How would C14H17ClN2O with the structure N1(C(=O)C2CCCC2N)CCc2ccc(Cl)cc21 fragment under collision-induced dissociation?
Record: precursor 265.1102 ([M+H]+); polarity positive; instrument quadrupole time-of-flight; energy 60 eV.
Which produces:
67.056	59
84.082	192
91.055	106
94.065	46
117.058	225
118.066	508
119.074	999
126.035	60
127.042	110
145.053	84
154.043	341
162.011	284
